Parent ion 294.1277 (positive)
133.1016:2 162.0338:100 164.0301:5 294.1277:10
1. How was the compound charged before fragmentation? [M+H]+
2. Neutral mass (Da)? 293.1198
3. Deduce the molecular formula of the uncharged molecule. C14H19N3O2S
4. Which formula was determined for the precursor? C14H20N3O2S+
5. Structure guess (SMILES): Cc1cc(C)cc(C(C)NS(=O)(=O)c2cn(C)cn2)c1
6. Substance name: N-[1-(3,5-dimethylphenyl)ethyl]-1-methyl-1H-imidazole-4-sulfonamide
7. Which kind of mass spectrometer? Bruker timsTOF Pro 2
8. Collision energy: 20 eV
9. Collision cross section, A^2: 165.6
